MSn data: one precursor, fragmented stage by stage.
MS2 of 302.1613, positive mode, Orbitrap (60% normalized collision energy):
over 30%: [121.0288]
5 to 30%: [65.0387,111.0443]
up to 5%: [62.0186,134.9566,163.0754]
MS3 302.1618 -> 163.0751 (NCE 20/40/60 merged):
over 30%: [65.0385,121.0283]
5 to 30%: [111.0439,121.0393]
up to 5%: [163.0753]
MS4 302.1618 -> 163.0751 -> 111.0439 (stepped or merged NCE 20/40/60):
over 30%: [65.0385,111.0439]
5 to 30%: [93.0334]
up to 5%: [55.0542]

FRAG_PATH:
C15H20N5O2+ -(C5H9N5)-> C10H11O2+ -(C4H4)-> C6H7O2+
{"adduct": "[M+H]+", "formula": "C15H19N5O2", "smiles": "c1(OC(C)C)ccc(C(=O)N2CCC(c3nn[nH]n3)C2)cc1"}
